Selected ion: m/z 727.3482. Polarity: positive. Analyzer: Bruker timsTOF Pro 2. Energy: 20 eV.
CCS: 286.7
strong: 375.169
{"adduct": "[2M+Na]+", "formula": "C21H24N2O3", "fragments": "375.169 C21H24N2NaO3+"}
